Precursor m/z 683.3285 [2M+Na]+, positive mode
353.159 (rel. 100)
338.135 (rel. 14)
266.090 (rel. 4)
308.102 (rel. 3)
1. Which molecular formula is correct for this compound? C17H22N4O3
2. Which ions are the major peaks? 353.159 C17H22N4NaO3+, 266.090 C13H13N3NaO2+
3. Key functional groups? amide; methoxy; benzene ring; pyrazole
4. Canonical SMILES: COc1ccc(C)cc1-n1ccc(C(=O)NCCC(=O)N(C)C)n1
5. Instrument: Bruker timsTOF Pro 2
6. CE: 60 eV
7. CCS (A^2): 271.2
